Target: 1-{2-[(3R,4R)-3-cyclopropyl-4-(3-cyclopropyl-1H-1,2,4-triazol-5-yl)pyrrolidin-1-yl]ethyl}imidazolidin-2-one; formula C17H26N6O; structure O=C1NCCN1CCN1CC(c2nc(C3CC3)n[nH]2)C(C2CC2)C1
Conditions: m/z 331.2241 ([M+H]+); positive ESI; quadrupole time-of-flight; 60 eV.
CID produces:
Major (30-100%):
113.0713
Moderate (5-30%):
71.0605, 70.0654, 70.0289
Minor (0-5%):
160.0871, 136.0874, 68.0496, 190.1339, 148.0869, 136.1132, 110.0713
